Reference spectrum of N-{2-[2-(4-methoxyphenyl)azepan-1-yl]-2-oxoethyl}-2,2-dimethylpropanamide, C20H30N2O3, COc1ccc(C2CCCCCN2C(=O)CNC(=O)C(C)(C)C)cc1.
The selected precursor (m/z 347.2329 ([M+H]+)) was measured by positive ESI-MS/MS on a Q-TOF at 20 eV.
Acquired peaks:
Intense [above 30% of base peak]: [206.1552]
Moderate [5-30%]: [121.0658, 142.0871, 347.2337]
Faint [below 5%]: [114.0925, 189.1282]
